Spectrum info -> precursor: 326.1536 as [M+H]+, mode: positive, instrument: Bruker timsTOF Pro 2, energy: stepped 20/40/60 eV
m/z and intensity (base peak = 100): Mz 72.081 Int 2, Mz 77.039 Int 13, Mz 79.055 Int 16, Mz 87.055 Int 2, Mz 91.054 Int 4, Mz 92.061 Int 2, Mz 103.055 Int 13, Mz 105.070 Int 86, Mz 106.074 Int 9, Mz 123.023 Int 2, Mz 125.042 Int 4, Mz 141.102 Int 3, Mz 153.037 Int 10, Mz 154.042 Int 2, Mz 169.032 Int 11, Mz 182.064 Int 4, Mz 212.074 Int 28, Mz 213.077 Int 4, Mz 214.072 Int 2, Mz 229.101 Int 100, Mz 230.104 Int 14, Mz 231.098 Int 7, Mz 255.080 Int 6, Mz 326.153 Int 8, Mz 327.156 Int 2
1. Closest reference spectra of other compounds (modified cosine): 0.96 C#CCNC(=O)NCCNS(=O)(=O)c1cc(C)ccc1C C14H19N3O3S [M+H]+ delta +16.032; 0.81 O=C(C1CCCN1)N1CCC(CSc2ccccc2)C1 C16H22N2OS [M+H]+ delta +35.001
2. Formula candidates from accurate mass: C15H23N3O3S (+1.0 ppm), C14H25ClFNO4 (+2.2 ppm), C18H19F4N (+3.0 ppm), C12H25Cl2N5O (+8.3 ppm); 36 CHNOPSFCl formulas within 10 ppm
3. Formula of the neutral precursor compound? C15H23N3O3S
4. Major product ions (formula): 229.101 C10H17N2O2S+, 212.074 C10H14NO2S+, 105.070 C8H9+
5. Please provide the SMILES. Cc1ccc(C)c(S(=O)(=O)NCCNC(=O)NCC2CC2)c1
6. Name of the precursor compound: 3-(cyclopropylmethyl)-1-[2-(2,5-dimethylbenzenesulfonamido)ethyl]urea
